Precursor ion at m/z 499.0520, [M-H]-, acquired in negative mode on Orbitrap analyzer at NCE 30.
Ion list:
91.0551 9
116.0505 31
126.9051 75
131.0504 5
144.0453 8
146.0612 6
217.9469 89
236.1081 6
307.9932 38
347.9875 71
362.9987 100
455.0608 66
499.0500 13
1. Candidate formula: C23H21IN2O3
2. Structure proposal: O=C(O)c1cc(I)ccc1NC(=O)C(Cc1ccccc1)NCc1ccccc1
